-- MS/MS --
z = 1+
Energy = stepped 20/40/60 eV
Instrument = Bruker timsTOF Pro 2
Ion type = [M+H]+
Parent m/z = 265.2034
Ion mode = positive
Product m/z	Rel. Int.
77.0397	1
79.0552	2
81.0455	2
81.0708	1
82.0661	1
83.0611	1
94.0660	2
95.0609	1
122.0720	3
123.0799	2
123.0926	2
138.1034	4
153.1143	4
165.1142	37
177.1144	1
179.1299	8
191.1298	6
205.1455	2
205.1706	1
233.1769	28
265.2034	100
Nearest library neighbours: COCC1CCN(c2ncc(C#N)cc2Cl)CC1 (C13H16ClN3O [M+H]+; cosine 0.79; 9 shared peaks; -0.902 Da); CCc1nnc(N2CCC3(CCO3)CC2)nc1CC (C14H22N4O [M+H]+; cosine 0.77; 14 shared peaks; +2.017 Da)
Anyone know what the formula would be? C14H24N4O
Label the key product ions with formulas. 233.1769 C13H21N4+, 191.1298 C10H15N4+, 179.1299 C9H15N4+, 165.1142 C8H13N4+, 138.1034 C7H12N3+
Suggested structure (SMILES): CCc1nnc(N2CCC(OC)CC2C)nc1CC
Compound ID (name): 5,6-diethyl-3-(4-methoxy-2-methylpiperidin-1-yl)-1,2,4-triazine
